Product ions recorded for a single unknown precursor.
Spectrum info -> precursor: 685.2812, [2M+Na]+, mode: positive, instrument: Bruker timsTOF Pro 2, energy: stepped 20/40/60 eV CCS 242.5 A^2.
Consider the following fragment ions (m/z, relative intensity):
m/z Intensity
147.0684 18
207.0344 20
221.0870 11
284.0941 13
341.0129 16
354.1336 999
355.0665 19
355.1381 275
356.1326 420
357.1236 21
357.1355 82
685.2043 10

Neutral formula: C18H22ClN3O
Which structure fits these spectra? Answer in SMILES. C(=O)(CCc1cnn(C)c1)N1CCCC1Cc1ccccc1Cl
